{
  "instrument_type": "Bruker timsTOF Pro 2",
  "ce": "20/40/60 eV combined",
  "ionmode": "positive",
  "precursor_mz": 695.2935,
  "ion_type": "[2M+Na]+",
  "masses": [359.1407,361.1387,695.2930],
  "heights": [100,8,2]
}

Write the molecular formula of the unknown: C17H24N2O3S
Elemental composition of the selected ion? C34H48N4NaO6S2+
RDBE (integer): 7
